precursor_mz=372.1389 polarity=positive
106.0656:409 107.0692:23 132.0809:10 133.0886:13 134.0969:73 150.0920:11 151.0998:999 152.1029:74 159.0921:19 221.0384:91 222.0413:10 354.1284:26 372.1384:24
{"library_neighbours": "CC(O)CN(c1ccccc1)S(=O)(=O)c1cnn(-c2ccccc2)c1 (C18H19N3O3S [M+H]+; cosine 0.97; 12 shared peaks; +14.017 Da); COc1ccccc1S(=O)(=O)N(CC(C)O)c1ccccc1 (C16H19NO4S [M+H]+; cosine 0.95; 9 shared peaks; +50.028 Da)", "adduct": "[M+H]+", "formula": "C19H21N3O3S", "fragments": "151.0998 C9H13NO+; 134.0969 C9H12N+; 106.0656 C7H8N+", "smiles": "OC(C)CN(c1ccccc1)S(=O)(=O)c1cnn(-c2ccc(C)cc2)c1", "instrument": "Bruker timsTOF Pro 2", "collision_energy": "20 eV"}
